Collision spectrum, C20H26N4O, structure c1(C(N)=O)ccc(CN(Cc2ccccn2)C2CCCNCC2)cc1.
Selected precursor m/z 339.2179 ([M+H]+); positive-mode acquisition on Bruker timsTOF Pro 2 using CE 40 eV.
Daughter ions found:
- 98.097 | 100 C6H12N+
- 122.072 | 2
- 134.061 | 6 C8H8NO+
- 148.087 | 2
- 149.060 | 31
- 176.119 | 12 C10H14N3+
